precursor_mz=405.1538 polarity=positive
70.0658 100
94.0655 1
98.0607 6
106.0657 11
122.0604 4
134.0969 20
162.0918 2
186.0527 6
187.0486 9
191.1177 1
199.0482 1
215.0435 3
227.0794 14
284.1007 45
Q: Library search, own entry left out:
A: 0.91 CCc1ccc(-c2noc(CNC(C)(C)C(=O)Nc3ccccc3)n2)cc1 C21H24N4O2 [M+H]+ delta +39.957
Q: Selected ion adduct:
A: [M+H]+
Q: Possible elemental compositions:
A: C20H19F3N4O2 (+1.3 ppm), C19H30Cl2N2OS (+2.3 ppm), C19H24ClF3N2O2 (-3.3 ppm), C20H31Cl2O2P (+6.6 ppm), C19H25N4O2PS (+7.3 ppm); 151 CHNOPSFCl formulas within 10 ppm
Q: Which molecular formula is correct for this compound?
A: C20H19F3N4O2
Q: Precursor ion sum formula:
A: C20H20F3N4O2+
Q: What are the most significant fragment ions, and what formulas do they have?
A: 284.1007 C13H13F3N3O+; 187.0486 C8H6F3N2+; 134.0969 C9H12N+; 122.0604 C7H8NO+; 98.0607 C5H8NO+; 70.0658 C4H8N+
Q: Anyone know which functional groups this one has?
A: amide, secondary amine, benzene ring, trifluoromethyl
Q: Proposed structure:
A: CC(C)(NCc1nc(-c2cccc(C(F)(F)F)c2)no1)C(=O)Nc1ccccc1
Q: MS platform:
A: Bruker timsTOF Pro 2
Q: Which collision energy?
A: 40 eV
Q: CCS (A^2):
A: 196.2
